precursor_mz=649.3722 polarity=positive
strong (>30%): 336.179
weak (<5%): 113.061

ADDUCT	[2M+Na]+
NEUTRAL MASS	313.1903
FORMULA	C17H23N5O
PRECURSOR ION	C34H46N10NaO2+
INSTRUMENT	Bruker timsTOF Pro 2
COLLISION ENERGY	20/40/60 eV combined
CCS	261.0
